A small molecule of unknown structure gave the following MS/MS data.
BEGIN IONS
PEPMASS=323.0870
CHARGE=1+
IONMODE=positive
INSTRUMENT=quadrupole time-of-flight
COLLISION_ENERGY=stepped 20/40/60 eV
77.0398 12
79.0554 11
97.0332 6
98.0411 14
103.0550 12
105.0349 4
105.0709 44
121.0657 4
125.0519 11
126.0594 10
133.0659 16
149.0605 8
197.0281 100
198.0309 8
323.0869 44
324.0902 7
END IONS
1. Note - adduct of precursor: [M+H]+
2. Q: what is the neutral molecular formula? C15H15FN2O3S
3. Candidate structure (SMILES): CC1Cc2cccc(S(=O)(=O)N(C)c3ccc(F)cn3)c2O1
